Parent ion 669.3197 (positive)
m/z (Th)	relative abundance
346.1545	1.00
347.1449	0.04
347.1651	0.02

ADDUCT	[2M+Na]+
NEUTRAL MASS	323.1645
FORMULA	C16H22FN3O3
RDBE	7
INSTRUMENT	Bruker timsTOF Pro 2
COLLISION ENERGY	20 eV
CCS	253.9
